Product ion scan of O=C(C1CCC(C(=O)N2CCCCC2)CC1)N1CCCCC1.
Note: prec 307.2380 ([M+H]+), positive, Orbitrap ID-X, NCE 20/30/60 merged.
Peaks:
strong (>30%): 112.075 [C6H10NO+] 194.154 [C12H20NO+] 222.149 [C13H20NO2+] 307.238 [C18H31N2O2+]
medium (5-30%): 69.070 [C5H9+] 184.133
weak (<5%): 86.096 [C5H12N+] 98.096 [C6H12N+]
